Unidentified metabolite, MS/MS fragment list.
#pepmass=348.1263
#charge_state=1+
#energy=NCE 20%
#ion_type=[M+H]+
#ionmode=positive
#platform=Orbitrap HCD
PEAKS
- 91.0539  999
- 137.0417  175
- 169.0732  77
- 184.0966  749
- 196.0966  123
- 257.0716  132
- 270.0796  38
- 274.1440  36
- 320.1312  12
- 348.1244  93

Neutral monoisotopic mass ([M+H]+): 348.1263 - 1.0073 = 347.1190 Da
The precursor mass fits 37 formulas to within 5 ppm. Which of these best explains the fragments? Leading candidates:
C18H21NO4S -0.3 ppm, 100%
C16H23F2NOS2 +0.3 ppm, 100%
C15H22FNO5S -3.6 ppm, 99%
C16H23F2NOS2 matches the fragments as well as C18H21NO4S; still, the formula is C18H21NO4S (-0.3 ppm, RDBE 9).
Taking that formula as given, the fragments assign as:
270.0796 C12H16NO4S+, loss of benzene (C6H6)
257.0716 C11H15NO4S+, loss of C7H7
196.0966 C10H14NO3+, loss of C8H8OS
184.0966 C9H14NO3+, loss of C9H8OS
169.0732 C8H11NO3+, loss of C10H11OS
137.0417 C8H9S+, loss of C10H13NO4
91.0539 C7H7+, loss of C11H15NO4S; benzyl/tropylium
Candidate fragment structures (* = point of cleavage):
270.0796 *CSCC(=O)Nc1cc(OC)c(OC)c(OC)c1
257.0716 *SCC(=O)Nc1cc(OC)c(OC)c(OC)c1
184.0966 *Nc1cc(OC)c(OC)c(OC)c1
137.0417 *CSCc1ccccc1
The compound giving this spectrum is 2-(benzylsulfanyl)-N-(3,4,5-trimethoxyphenyl)acetamide, C18H21NO4S, SMILES COc1cc(NC(=O)CSCc2ccccc2)cc(OC)c1OC.
